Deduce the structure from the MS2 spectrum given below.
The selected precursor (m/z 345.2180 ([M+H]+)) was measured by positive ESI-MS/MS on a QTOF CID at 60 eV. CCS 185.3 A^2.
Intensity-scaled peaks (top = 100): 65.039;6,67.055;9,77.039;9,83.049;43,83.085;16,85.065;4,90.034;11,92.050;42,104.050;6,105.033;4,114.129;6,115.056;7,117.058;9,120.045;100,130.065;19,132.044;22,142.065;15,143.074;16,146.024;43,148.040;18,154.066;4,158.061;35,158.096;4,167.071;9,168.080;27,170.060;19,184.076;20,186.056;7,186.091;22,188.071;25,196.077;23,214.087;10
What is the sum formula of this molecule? C20H28N2O3. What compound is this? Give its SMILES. CN(C(=O)c1ccccc1NC(=O)C1CCOCC1)C1CCCCC1. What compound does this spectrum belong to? N-{2-[cyclohexyl(methyl)carbamoyl]phenyl}oxane-4-carboxamide.
